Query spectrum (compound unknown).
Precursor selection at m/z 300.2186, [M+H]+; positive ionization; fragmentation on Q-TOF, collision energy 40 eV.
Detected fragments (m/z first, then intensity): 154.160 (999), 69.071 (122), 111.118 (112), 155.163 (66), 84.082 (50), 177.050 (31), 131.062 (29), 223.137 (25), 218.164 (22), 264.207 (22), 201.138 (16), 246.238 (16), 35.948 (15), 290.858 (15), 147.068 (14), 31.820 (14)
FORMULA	C17H25N5
SMILES	CCC1CCC(N(C)Cc2nnnn2-c2ccccc2)CC1
